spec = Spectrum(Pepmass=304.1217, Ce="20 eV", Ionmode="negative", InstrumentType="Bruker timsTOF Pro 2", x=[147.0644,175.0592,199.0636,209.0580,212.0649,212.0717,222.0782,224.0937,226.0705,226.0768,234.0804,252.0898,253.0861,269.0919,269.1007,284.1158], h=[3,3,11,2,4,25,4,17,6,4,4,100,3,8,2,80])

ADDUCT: [M-H]-
NEUTRAL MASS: 305.1288
CANDIDATE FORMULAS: C14H16FN5O2 (+0.6 ppm), C10H21F2NO7 (+1.2 ppm), C8H22Cl2FN7 (-2.6 ppm), C11H22F3NO3S (+5.7 ppm), C7H21F2N7S2 (+7.2 ppm); 30 CHNOPSFCl formulas within 10 ppm
FORMULA: C14H16FN5O2
GROUPS: amide, methoxy, pyridine, pyrrolidine, aryl fluoride
SMILES: COC1CC(c2nc(C)n[nH]2)N(C(=O)c2ccncc2F)C1
